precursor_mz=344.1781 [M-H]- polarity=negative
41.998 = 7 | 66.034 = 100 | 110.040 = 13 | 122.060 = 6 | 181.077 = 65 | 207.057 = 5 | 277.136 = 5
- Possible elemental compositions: C10H26F2N7O2P (0.0 ppm), C19H24FN3O2 (+0.4 ppm), C10H27N5O8 (-1.7 ppm), C13H30Cl2FN5 (-2.5 ppm), C12H21F2N9O (+4.8 ppm); 20 CHNOPSFCl formulas within 5 ppm
- Formula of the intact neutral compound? C19H24FN3O2
- Fingerprint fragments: 41.998 = cyanate
- Detected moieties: amide, benzene ring, aryl fluoride
- Proposed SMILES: CC(C)CC(C(=O)Nc1ccc(F)c(C(=O)N(C)C)c1)n1cccc1
- MS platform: Orbitrap ID-X
- Collision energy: NCE 60
